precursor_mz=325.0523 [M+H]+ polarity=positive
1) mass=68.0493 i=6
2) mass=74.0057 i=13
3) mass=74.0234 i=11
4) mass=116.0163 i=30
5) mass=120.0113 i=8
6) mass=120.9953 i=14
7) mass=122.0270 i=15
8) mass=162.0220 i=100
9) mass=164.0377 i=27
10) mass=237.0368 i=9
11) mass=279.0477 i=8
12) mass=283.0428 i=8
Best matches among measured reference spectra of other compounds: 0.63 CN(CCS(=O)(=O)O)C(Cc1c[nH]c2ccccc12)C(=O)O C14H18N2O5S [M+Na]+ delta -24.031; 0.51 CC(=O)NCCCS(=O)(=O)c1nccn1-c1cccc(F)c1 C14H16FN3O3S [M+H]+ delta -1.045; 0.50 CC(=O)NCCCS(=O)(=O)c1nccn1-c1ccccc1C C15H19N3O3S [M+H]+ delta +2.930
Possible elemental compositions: C10H16N2O6S2 (+0.1 ppm), C8H10F2N6O4S (-0.6 ppm), C19H5FN4O (+0.9 ppm), C15H10F2O6 (+1.5 ppm), C12H11F3O7 (-2.0 ppm); 53 CHNOPSFCl formulas within 5 ppm
Which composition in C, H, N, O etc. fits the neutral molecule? C10H16N2O6S2
Calculate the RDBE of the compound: 4
Chemical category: Carboxylic acids and derivatives / Amino acids, peptides, and analogues
Compound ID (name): N,N'-Diacetyl-L-cystine
Which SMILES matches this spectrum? CC(=O)NC(CSSCC(NC(C)=O)C(=O)O)C(=O)O
Instrument: Orbitrap ID-X
Which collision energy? stepped or merged NCE 20/30/60
